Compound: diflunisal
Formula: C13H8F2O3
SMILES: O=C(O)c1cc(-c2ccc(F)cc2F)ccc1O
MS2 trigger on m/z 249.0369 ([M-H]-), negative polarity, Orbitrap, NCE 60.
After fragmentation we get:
205.0462[100] (C12H7F2O-);157.0454[24] (C11H6F-);185.0402[19] (C12H6FO-);93.0342[11] (C6H5O-);151.0360[9]
179.0309[9];165.0341[8] (C12H5O-);41.0029[4];159.0247[3];137.0393[3]
177.0516[3] (C11H7F2-)
